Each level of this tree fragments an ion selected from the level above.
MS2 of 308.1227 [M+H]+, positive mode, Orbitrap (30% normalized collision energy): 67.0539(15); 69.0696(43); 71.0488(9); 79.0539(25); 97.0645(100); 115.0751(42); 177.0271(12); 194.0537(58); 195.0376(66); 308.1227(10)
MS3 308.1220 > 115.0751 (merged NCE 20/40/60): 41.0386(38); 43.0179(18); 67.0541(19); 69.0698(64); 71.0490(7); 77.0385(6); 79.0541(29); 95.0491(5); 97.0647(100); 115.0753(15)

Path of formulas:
C12H17F3N3O3+ -(C6H6F3N3O)-> C6H11O2+
{"formula": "C12H16F3N3O3", "smiles": "Cc1c(C(=O)NC2(CCO)CCOC2)n[nH]c1C(F)(F)F"}
